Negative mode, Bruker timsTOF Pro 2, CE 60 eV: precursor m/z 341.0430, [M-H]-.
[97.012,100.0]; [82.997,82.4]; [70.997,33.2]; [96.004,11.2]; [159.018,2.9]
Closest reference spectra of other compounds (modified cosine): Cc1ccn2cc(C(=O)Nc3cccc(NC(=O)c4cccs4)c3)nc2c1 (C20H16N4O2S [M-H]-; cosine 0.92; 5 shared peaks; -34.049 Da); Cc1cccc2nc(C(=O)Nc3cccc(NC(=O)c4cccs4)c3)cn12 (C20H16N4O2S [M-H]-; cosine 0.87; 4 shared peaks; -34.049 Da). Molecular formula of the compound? C17H14N2O2S2. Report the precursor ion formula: C17H13N2O2S2-. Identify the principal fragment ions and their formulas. 97.012 C5H5S-, 96.004 C5H4S-, 82.997 C4H3S-. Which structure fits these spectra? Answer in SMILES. Cc1ccsc1C(=O)Nc1ccc(NC(=O)c2cccs2)cc1. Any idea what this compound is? 3-methyl-N-[4-(thiophene-2-amido)phenyl]thiophene-2-carboxamide.
